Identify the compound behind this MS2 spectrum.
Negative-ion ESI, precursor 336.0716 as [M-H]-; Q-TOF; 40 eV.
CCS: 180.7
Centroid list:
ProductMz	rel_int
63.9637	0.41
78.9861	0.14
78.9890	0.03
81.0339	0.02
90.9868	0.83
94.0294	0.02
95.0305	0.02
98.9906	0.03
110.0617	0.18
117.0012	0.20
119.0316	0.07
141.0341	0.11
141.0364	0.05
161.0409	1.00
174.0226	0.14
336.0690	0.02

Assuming [M-H]-, what neutral mass results? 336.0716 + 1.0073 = 337.0789 Da.
Exam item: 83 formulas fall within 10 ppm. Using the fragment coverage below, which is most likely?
C8H18ClF2N5O3S +0.5 ppm, 99%
C16H16FNO4S +1.4 ppm, 100%
C13H17F2NO5S -2.0 ppm, 97%
C10H17FN5O3PS +4.5 ppm, 100%
Candidate C16H16FNO4S preferred (+1.4 ppm, RDBE 9); candidates such as C10H17FN5O3PS achieve the same coverage only with more heteroatom kinds.
Interpreting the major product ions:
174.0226 C6H8NO3S-, loss of C10H7FO
161.0409 C10H6FO-, loss of C6H9NO3S
141.0341 C10H5O-, loss of C6H10FNO3S
117.0012 C4H5O2S-, loss of C12H10FNO2
110.0617 C6H8NO-, loss of C10H7FO3S
90.9868 C2H3O2S-, loss of C14H12FNO2
78.9861 CH3O2S-, loss of C15H12FNO2
63.9637 O2S-, loss of C16H15FNO2
Bond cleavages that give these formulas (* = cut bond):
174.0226 *C(=O)NCC1CCS(=O)(=O)C1
161.0409 *c1ccc(-c2ccccc2F)o1
141.0341 *c1ccc(-c2ccccc2*)o1
117.0012 *C1CCS(=O)(=O)C1
The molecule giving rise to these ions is O=C(NCC1CCS(=O)(=O)C1)c1ccc(-c2ccccc2F)o1 (C16H16FNO4S).
